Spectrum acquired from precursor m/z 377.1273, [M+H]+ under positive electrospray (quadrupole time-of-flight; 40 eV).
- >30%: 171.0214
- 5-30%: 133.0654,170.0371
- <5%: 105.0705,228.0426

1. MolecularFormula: C19H21ClN2O4
2. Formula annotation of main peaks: 228.0426 C10H11ClNO3+; 171.0214 C8H8ClO2+; 170.0371 C8H9ClNO+; 133.0654 C9H9O+; 105.0705 C8H9+
3. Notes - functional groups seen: amide; alcohol; methoxy; secondary amine; benzene ring; aryl chloride
4. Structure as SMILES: NC(=O)COc1c(Cl)cc(CNC2c3ccccc3CC2O)cc1OC
